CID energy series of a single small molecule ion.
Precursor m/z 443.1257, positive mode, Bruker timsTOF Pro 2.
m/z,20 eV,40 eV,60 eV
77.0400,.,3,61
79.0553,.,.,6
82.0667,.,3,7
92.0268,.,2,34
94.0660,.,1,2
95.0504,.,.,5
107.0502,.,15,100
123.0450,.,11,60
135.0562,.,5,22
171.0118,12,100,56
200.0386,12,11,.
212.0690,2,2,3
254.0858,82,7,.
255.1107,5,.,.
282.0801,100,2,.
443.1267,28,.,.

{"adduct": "[M+H]+", "formula": "C20H21F3N2O4S", "smiles": "COc1ccc(S(=O)(=O)N2CCC(C(=O)Nc3ccc(C(F)(F)F)cc3)CC2)cc1"}
